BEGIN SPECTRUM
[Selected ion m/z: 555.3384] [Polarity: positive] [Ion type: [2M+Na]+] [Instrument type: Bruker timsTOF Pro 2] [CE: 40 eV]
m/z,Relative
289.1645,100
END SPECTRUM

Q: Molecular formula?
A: C13H22N4O2
Q: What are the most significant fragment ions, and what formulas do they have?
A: 289.1645 C13H22N4NaO2+
